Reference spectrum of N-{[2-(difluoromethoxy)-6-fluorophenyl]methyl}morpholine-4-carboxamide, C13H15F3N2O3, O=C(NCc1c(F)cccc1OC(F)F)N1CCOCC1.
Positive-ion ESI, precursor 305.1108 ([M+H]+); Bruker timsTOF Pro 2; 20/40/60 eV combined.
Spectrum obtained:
Major [over 30%]: 88.077 [C4H10NO+]	114.056 [C5H8NO2+]	125.040	127.036	152.051 [C8H7FNO+]	305.111 [C13H16F3N2O3+] | Moderate [5 to 30%]: 175.037 [C8H6F3O+]	285.105 [C13H15F2N2O3+]
Ion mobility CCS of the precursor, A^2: 162.1
